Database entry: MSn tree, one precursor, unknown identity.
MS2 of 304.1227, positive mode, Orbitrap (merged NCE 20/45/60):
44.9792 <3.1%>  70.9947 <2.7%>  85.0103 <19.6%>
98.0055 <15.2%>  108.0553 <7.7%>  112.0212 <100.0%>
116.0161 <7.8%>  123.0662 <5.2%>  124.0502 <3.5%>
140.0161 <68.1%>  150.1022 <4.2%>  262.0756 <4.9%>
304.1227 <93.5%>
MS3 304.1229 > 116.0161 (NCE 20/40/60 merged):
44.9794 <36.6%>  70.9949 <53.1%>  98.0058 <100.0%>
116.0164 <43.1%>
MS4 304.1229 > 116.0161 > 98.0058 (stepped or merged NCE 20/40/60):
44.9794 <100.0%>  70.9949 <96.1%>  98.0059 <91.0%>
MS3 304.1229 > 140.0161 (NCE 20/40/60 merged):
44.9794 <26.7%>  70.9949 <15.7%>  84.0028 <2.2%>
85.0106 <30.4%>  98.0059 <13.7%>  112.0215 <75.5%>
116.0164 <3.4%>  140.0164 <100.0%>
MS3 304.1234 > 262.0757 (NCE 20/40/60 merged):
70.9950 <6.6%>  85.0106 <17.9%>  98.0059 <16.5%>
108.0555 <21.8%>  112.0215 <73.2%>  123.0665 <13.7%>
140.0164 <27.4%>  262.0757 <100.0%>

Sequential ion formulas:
C14H18N5OS+ -(C3H6)-> C11H12N5OS+
{"adduct": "[M+H]+", "formula": "C14H17N5OS", "smiles": "CC(C)c1nn(C)cc1-c1noc(CCc2cscn2)n1"}
